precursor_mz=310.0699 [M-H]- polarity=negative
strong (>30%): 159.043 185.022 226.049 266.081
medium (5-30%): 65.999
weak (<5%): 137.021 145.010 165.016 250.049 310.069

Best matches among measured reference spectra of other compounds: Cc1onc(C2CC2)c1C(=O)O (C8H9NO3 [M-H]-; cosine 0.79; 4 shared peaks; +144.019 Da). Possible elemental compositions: C15H12F3NO3 (+0.8 ppm), C10H16ClF2N5S (-3.6 ppm), C12H14ClN5O3 (-4.3 ppm), C9H14F5NO5 (-6.5 ppm), C21H10FNO (+8.1 ppm); 59 CHNOPSFCl formulas within 10 ppm. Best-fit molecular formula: C15H12F3NO3. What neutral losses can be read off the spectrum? CO2 (carbon dioxide) to 266.081. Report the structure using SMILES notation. O=C(O)C1(C(=O)NCC#Cc2ccc(C(F)(F)F)cc2)CC1. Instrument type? Bruker timsTOF Pro 2. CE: 20/40/60 eV combined. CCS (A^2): 172.6.
